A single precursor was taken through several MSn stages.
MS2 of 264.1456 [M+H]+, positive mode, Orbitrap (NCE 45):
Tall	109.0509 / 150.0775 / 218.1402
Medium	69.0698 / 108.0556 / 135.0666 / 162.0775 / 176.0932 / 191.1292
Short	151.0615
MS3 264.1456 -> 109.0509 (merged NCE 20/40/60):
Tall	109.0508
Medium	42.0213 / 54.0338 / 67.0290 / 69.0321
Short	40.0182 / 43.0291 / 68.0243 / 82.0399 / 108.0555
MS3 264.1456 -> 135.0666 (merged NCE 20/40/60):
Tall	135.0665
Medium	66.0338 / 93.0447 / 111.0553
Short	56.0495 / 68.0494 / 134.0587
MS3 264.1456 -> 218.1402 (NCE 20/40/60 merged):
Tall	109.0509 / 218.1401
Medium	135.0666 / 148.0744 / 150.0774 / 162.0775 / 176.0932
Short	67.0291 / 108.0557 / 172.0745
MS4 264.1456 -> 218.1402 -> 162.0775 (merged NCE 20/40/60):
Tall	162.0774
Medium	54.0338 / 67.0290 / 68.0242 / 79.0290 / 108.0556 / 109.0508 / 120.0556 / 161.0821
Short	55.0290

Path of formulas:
C12H18N5O2+ -(C6H11NO2)-> C6H7N4+
C12H18N5O2+ -(CH2O2)-> C11H16N5+ -(C4H8)-> C7H8N5+
Suggest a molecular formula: C12H17N5O2
Enter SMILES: CCCCC(Nc1cc(C)nc2ncnn12)C(=O)O
